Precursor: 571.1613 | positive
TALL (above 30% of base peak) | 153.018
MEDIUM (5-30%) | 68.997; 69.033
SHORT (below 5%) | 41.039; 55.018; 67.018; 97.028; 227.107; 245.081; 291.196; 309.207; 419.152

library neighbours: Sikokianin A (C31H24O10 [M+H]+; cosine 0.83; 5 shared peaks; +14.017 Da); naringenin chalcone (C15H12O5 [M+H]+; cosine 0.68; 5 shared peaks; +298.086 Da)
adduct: [M+H]+
candidate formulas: C15H33ClFN8O8PS (-2.1 ppm), C32H26O10 (+2.5 ppm), C23H32Cl2N8OS2 (+4.0 ppm), C27H30ClF3N2O4S (-4.7 ppm); 375 CHNOPSFCl formulas within 5 ppm
formula: C32H26O10
precursor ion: C32H27O10+
fragments: 227.107 C15H15O2+; 153.018 C7H5O4+; 41.039 C3H5+
class: Biflavonoids and polyflavonoids
np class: Shikimates and Phenylpropanoids; Flavonoids; Flavanones
smiles: COc1ccc(C2Oc3cc(O)cc(O)c3C(=O)C2C2C(=O)c3c(O)cc(O)cc3OC2c2ccc(OC)cc2)cc1
name: (-)-CHAMAEJASMENIN B
reported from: Stellera chamaejasme, Wikstroemia sikokiana, Wikstroemia indica
instrument: Orbitrap ID-X, MSn scans merged into one pseudo-MS2
collision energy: stepped or merged NCE 15/20/40/60
